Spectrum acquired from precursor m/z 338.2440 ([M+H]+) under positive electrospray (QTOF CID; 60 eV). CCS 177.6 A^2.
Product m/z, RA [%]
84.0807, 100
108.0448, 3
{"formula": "C18H31N3O3", "precursor_ion": "C18H32N3O3+", "fragments": "84.0807 C5H10N+", "groups": "amide, tertiary amine, pyrrolidine", "smiles": "CN(C(=O)CN1CCCC1)C1CCN(C(=O)COC2CCCC2)C1"}
